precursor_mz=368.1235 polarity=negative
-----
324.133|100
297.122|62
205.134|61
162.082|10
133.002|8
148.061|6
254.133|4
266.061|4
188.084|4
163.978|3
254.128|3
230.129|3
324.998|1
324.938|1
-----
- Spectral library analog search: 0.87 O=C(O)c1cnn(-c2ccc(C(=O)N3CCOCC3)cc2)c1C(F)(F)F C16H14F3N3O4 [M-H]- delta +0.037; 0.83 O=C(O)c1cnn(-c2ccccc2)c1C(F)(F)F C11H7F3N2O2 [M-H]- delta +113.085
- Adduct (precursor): [M-H]-
- Formula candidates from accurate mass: C17H18F3N3O3 (+2.0 ppm), C14H22ClF6NO (+3.7 ppm), C13H25FN3O4PS (+5.5 ppm); 94 CHNOPSFCl formulas within 10 ppm
- So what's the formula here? C17H18F3N3O3
- Main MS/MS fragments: 324.133 C16H17F3N3O-, 254.128 C15H16N3O-, 133.002 C4F3N2-
- Give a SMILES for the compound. CCN(C(=O)c1ccc(-n2ncc(C(=O)O)c2C(F)(F)F)cc1)C(C)C
- Annotated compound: 1-{4-[ethyl(propan-2-yl)carbamoyl]phenyl}-5-(trifluoromethyl)-1H-pyrazole-4-carboxylic acid
- Instrument: Bruker timsTOF Pro 2
- Which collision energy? 40 eV
- Collision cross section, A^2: 205.4
